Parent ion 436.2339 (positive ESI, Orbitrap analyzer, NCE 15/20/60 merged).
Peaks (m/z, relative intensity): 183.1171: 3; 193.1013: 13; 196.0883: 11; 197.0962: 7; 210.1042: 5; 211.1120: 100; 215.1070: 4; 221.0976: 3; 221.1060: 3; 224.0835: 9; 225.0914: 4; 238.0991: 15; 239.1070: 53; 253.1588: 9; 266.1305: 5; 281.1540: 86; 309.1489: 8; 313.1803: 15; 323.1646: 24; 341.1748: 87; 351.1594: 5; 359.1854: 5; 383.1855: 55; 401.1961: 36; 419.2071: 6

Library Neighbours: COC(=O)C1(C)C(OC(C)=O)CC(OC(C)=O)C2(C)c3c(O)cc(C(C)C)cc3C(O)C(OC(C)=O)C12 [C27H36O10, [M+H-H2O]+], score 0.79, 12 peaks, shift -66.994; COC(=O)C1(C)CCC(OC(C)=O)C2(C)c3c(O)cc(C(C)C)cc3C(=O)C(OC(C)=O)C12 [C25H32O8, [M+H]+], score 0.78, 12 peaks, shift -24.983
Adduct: [M+NH4]+
Neutral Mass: 418.1992
Candidate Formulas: C23H30O7 (+2.2 ppm), C18H31ClF4N2O2 (-2.3 ppm), C14H35N4O6PS (-3.4 ppm), C19H35ClF3O2P (-3.5 ppm), C14H27ClF4N8 (+4.2 ppm); 61 CHNOPSFCl formulas within 5 ppm
Formula: C23H30O7
Fragments: 383.1855 C23H27O5+; 341.1748 C21H25O4+; 281.1540 C19H21O2+; 239.1070 C16H15O2+; 211.1120 C15H15O+
Class: Prenol lipids / Diterpenoids
Smiles: O=C1CCC(C)(C(=O)OC)C2C(OC(C)=O)C(O)c3cc(C(C)C)cc(O)c3C12C
